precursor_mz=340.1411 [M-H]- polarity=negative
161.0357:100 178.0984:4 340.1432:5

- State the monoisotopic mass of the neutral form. 341.1488
- Candidate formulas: C17H19N5O3 (-1.2 ppm), C12H20ClN9O (+1.3 ppm), C15H24N3O4P (-6.1 ppm), C16H24ClN3O3 (-6.6 ppm); 44 CHNOPSFCl formulas within 10 ppm
- Chemical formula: C17H19N5O3
- Annotate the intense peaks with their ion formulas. 178.0984 C9H12N3O-; 161.0357 C8H5N2O2-
- Annotation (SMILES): CCCc1cc(NC(=O)CCn2c(=O)[nH]c(=O)c3ccccc32)n[nH]1
- What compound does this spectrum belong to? 3-(2,4-dioxo-1,2,3,4-tetrahydroquinazolin-1-yl)-N-(5-propyl-1H-pyrazol-3-yl)propanamide
- Which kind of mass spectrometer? Bruker timsTOF Pro 2
- Energy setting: 20 eV
- CCS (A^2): 245.9
